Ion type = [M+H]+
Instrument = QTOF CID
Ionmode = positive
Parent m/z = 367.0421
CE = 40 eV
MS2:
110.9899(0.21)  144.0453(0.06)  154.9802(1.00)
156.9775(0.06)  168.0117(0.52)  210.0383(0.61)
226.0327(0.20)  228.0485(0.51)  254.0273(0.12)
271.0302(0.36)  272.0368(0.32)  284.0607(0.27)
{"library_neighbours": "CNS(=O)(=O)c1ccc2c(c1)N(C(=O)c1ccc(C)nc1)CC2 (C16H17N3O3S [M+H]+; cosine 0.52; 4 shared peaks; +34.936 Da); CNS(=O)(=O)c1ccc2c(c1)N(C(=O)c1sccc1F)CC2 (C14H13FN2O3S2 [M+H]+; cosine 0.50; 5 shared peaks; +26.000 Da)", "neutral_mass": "366.0344", "candidate_formulas": "C15H14N2O5S2 (+1.1 ppm), C17H13Cl2FN2O2 (+2.8 ppm), C11H5F3N10S (-6.3 ppm), C10H18Cl2FN2O5P (+9.2 ppm), C12H15F5O3S2 (-9.4 ppm); 171 CHNOPSFCl formulas within 10 ppm", "formula": "C15H14N2O5S2", "precursor_ion": "C15H15N2O5S2+", "fragments": "210.0383 C13H8NS+, 168.0117 C7H6NO2S+, 154.9802 C6H3O3S+", "groups": "carboxylic acid, amide, sulfonamide, benzene ring, thiophene", "smiles": "CNS(=O)(=O)c1ccc2c(c1)N(C(=O)c1ccc(C(=O)O)s1)CC2"}
